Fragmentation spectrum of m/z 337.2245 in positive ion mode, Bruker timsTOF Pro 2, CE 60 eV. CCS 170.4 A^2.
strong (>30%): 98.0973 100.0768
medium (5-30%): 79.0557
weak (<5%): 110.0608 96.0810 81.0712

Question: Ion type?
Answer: [M+H]+
Question: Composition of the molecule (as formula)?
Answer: C17H28N4O3
Question: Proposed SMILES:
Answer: C1(CN2CCOCC2)CCN(C(=O)NCc2c(C)noc2C)CC1
